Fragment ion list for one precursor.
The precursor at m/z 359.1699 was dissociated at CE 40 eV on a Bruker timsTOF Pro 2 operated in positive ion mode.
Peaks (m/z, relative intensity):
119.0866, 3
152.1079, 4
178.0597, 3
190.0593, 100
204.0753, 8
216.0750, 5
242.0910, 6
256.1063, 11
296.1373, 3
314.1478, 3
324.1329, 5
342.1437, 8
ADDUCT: [M+H]+
FORMULA: C16H21F3N4O2
SMILES: Cc1cc(C(F)(F)F)nc(N2CCC(C3OCCC3C(N)=O)CC2)n1
